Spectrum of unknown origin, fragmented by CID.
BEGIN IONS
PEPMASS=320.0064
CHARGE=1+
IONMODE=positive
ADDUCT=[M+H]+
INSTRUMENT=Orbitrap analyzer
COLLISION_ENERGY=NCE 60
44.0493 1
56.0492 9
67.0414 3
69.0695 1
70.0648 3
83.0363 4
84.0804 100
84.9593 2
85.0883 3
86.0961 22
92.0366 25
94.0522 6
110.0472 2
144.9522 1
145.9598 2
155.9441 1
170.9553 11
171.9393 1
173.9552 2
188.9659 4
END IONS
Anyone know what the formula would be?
C10H14BrN3O2S
Functional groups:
sulfonamide, pyridine, piperidine, aryl bromide
SMILES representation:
Nc1ncc(Br)cc1S(=O)(=O)N1CCCCC1
